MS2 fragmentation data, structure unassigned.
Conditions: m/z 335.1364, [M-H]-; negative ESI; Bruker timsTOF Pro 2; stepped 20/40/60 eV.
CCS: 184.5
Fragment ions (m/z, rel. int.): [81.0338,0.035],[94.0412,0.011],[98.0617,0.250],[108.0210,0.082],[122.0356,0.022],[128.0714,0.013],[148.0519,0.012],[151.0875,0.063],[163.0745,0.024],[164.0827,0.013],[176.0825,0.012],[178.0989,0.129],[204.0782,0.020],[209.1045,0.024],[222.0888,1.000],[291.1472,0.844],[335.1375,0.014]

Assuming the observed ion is [M-H]-, M is 335.1364 + 1.0073 = 336.1437 Da.
Searched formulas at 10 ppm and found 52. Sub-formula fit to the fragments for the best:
C15H20N4O5 +0.9 ppm, 100%
C13H25N2O6P -4.0 ppm, 100%
C13H17FN8O2 -6.5 ppm, 100%
Equal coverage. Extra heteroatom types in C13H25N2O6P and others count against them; C15H20N4O5 stands (+0.9 ppm, RDBE 8).
Interpreting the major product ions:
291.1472 C14H19N4O3-, loss of carbon dioxide (CO2)
222.0888 C10H12N3O3-, loss of C5H7NO2
178.0989 C9H12N3O-, loss of C6H7NO4
108.0210 C4H2N3O-, loss of C11H17NO4
98.0617 C5H8NO-, loss of C10H11N3O4
Rough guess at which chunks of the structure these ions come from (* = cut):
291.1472 *C1(C(=O)Nc2cnn(CC(=O)N3CCOCC3)c2)CCC1
222.0888 *Cn1cc(NC(=O)C2(C(=O)O)CCC2)cn1
178.0989 *Cn1cc(NC(=O)C2(*)CCC2)cn1
108.0210 *C(=O)Nc1cnn(*)c1
Conclusion: 1-({1-[2-(morpholin-4-yl)-2-oxoethyl]-1H-pyrazol-4-yl}carbamoyl)cyclobutane-1-carboxylic acid, C15H20N4O5, O=C(Cn1cc(NC(=O)C2(C(=O)O)CCC2)cn1)N1CCOCC1.
